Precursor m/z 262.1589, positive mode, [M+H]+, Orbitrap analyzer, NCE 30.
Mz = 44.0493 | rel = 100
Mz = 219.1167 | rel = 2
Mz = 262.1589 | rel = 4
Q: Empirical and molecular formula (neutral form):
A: C19H19N
Q: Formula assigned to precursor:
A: C19H20N+
Q: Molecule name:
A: Setiptiline
Q: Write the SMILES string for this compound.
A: CN1CCC2=C(C1)c1ccccc1Cc1ccccc12
